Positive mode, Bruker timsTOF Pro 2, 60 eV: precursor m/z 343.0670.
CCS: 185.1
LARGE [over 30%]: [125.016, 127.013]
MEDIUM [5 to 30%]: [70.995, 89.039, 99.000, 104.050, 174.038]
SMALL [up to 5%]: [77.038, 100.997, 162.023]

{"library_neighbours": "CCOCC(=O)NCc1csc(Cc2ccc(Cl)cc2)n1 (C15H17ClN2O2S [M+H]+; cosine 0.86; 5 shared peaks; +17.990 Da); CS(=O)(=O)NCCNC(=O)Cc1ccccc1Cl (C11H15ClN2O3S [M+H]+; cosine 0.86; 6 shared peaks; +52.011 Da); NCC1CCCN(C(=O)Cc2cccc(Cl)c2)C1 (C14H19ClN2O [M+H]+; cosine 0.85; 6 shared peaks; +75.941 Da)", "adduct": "[M+H]+", "formula": "C18H15ClN2OS", "fragments": "174.038 C10H8NS+; 125.016 C7H6Cl+; 104.050 C7H6N+; 89.039 C7H5+", "groups": "amide, benzene ring, thiazole, aryl chloride", "smiles": "O=C(Cc1csc(-c2ccccc2)n1)NCc1ccc(Cl)cc1", "name": "N-[(4-chlorophenyl)methyl]-2-(2-phenyl-1,3-thiazol-4-yl)acetamide"}
